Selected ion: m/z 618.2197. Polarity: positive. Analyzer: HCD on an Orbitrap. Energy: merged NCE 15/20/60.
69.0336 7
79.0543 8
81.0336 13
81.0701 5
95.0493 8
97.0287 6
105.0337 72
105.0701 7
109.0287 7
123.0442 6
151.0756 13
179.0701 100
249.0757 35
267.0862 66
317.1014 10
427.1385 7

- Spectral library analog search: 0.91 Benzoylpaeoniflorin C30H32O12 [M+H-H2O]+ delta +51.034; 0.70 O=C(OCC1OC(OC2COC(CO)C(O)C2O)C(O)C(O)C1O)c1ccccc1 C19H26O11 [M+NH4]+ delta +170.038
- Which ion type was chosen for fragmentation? [M+NH4]+
- Neutral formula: C30H32O13
- Any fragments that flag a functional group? 105.0337 = benzoyl
- Number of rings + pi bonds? 15
- What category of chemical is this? Prenol lipids
- What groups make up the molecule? ester; phenol; alcohol; glycoside; benzene ring
- Elucidated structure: CC12CC3(O)OC(O1)C1(COC(=O)c4ccc(O)cc4)C3CC21OC1OC(COC(=O)c2ccccc2)C(O)C(O)C1O
- Name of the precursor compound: Benzoyloxypaeoniflorin
- Has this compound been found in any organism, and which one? Paeonia suffruticosa, Paeonia delavayi
